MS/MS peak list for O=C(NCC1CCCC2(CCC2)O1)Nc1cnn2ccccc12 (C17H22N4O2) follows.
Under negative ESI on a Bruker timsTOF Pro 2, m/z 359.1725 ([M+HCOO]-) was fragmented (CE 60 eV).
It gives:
High (30-100%):
105.045, 132.058
Mid (5-30%):
97.062, 110.060
